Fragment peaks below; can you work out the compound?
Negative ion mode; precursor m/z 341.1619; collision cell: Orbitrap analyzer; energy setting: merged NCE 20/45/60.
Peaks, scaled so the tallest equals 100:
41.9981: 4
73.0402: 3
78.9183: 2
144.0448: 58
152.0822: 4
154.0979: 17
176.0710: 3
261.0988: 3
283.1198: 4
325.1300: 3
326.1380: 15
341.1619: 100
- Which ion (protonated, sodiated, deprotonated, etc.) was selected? [M-H]-
- Formula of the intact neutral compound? C18H22N4O3
- 2D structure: COc1ccc2[nH]cc(CC(=O)N3CCC4C(C3)NC(=O)N4C)c2c1
